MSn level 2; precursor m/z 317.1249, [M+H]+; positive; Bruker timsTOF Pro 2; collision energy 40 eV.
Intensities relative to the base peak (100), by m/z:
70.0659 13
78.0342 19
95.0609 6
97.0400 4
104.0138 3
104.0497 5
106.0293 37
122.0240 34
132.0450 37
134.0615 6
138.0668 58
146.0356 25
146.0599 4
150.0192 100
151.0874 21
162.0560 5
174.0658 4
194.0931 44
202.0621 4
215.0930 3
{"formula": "C15H16N4O4", "smiles": "CCc1nc(C2CCCN2C(=O)c2ccc(C(=O)O)nc2)no1"}
